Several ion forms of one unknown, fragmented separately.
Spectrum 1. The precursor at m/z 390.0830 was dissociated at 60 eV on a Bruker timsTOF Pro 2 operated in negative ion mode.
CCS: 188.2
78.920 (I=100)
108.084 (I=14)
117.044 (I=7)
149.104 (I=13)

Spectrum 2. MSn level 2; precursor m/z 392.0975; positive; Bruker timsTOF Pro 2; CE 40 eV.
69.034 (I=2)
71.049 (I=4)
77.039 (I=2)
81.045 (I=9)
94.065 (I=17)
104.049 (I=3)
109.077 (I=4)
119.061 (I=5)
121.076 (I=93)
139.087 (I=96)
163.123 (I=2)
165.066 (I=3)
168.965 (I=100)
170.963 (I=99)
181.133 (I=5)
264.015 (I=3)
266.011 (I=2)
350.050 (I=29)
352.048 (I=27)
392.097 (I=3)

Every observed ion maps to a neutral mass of 391.0903 from 390.0830 as [M-H]-; 391.0902 from 392.0975 as [M+H]+.
Deduce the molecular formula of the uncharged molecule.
C18H22BrN3O2
Assigned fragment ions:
from the [M-H]- precursor, 78.920 Br-
Any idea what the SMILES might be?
CC(C)n1cc(C2OCCC2C(=O)NCc2ccc(Br)cc2)cn1
